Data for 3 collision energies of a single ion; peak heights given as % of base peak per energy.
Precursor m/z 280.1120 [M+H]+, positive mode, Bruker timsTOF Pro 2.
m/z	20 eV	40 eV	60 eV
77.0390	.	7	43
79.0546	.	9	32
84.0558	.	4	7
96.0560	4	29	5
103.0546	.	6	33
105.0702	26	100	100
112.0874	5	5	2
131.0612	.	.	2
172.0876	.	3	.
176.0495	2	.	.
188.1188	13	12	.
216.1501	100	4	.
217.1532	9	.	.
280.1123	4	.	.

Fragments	105.0702 C8H9+; 103.0546 C8H7+; 96.0560 C4H6N3+; 79.0546 C6H7+; 77.0390 C6H5+
Formula	C13H17N3O2S
Smiles	CCn1c(C)nnc1S(=O)(=O)Cc1ccc(C)cc1
Name	4-ethyl-3-methyl-5-[(4-methylphenyl)methanesulfonyl]-4H-1,2,4-triazole
